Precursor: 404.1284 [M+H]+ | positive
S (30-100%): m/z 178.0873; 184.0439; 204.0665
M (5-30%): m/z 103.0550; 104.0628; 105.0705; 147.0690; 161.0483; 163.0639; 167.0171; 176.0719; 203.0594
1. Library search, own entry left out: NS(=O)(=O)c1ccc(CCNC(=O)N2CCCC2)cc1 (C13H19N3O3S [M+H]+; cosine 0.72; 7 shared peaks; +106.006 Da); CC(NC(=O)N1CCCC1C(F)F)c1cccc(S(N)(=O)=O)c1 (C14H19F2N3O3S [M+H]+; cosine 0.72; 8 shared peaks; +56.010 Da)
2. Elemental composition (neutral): C19H21N3O5S
3. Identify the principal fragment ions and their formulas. 204.0665 C11H10NO3+; 184.0439 C8H10NO2S+; 178.0873 C10H12NO2+; 163.0639 C9H9NO2+; 147.0690 C9H9NO+
4. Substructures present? amide, methoxy, sulfonamide, benzene ring, indole
5. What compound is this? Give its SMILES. COc1cc(OC)c2[nH]c(C(=O)NC(C)c3cccc(S(N)(=O)=O)c3)cc2c1
6. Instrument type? Bruker timsTOF Pro 2
7. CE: 40 eV
8. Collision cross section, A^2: 202.6
